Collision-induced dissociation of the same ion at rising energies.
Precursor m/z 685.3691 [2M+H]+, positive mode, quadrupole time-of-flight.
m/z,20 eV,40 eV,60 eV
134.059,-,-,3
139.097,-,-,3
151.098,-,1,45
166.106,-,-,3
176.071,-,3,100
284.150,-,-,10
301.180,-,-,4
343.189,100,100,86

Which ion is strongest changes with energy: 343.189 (C17H23N6O2+) at the low end, 176.071 (C10H10NO2+) at the high end.
Question: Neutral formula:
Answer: C17H22N6O2
Question: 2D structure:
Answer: CC(=O)NCc1cccc(C(=O)N2CCCC2c2nc(N)n(C)n2)c1
Question: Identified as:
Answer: N-({3-[2-(5-amino-1-methyl-1H-1,2,4-triazol-3-yl)pyrrolidine-1-carbonyl]phenyl}methyl)acetamide
